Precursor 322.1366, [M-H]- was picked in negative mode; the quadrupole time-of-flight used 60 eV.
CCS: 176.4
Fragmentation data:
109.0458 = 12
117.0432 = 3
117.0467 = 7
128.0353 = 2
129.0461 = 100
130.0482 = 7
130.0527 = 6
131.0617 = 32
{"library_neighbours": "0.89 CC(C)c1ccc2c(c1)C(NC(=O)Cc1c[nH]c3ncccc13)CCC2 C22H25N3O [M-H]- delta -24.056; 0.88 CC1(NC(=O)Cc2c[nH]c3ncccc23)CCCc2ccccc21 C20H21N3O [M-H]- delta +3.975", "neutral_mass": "323.1434", "formula": "C19H18FN3O", "fragments": "131.0617 C8H7N2-; 129.0461 C8H5N2-; 109.0458 C7H6F-", "rdbe": "12", "smiles": "O=C(Cc1c[nH]c2ncccc12)NC1CCCc2ccc(F)cc21"}
